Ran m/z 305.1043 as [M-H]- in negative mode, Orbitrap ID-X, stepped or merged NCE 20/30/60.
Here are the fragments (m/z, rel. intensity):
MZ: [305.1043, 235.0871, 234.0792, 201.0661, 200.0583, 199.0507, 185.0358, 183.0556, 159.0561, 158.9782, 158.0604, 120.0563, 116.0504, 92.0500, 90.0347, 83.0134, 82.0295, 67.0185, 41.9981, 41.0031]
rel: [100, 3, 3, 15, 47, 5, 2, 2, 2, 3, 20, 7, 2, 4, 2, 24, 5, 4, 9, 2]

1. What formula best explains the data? C17H14N4O2
2. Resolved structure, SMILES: Cc1onc(-c2ccccc2)c1C(=O)NN=Cc1ccncc1
